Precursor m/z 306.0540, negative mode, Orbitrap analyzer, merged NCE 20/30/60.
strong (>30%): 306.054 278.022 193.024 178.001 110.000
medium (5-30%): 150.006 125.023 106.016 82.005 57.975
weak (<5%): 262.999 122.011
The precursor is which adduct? [M-H]-
From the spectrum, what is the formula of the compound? C13H13N3O4S
Can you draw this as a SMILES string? COc1coc(C(=O)Nc2nnc(C3CCC3)s2)cc1=O
